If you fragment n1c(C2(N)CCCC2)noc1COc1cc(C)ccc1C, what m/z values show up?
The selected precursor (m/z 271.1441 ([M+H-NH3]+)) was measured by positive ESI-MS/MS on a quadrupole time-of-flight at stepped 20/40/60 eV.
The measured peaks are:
77.0394 41 C6H5+
79.0552 33 C6H7+
103.0548 21 C8H7+
105.0705 95 C8H9+
109.0766 6 C6H9N2+
121.0766 19 C7H9N2+
123.0800 6 C8H11O+
135.0811 100 C9H11O+
